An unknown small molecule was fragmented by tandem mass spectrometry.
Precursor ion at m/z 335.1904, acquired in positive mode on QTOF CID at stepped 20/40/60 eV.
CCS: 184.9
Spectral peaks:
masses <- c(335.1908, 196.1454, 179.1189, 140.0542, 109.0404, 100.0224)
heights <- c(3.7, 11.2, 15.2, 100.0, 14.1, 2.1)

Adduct [M+H]+ -> M = 335.1904 - 1.0073 = 334.1831 Da
Formula: C17H26N4OS, +1.2 ppm, RDBE 7 (one of 29 candidates at 10 ppm).
Major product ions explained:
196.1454 C10H18N3O+, loss of C7H9NS
179.1189 C10H15N2O+, loss of C7H12N2S
140.0542 C7H10NS+, loss of C10H17N3O
109.0404 C5H5N2O+, loss of C12H22N2S
Output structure CCC(CC)n1nc(C(=O)NC(C)(C)c2nc(C)cs2)cc1C, formula C17H26N4OS.
